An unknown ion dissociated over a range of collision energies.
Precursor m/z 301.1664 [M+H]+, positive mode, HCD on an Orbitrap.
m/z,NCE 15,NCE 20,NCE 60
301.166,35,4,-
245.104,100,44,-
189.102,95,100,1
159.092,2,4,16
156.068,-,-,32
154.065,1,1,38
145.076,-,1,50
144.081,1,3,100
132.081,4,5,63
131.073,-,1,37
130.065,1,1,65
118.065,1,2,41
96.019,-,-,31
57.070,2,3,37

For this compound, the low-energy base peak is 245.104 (C12H13N4O2+) and the high-energy base peak is 144.081 (C10H10N+).
{"fragments": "245.104 C12H13N4O2+, 144.081 C10H10N+, 132.081 C9H10N+, 131.073 C9H9N+, 130.065 C9H8N+, 118.065 C8H8N+, 96.019 C3H2N3O+, 57.070 C4H9+", "formula": "C16H20N4O2", "smiles": "CC(C)(C)n1cc(C(=O)N2CC(CO)c3ccccc32)nn1"}
